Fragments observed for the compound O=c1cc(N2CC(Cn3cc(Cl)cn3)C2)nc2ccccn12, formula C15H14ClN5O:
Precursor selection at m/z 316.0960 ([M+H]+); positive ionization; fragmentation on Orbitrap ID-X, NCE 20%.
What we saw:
- Strong, > 30 %: 214.097 [C12H12N3O+]	316.096 [C15H15ClN5O+]
- Medium, 5–30 %: 174.066 [C9H8N3O+]
- Weak, ≤ 5 %: 155.037 [C7H8ClN2+]
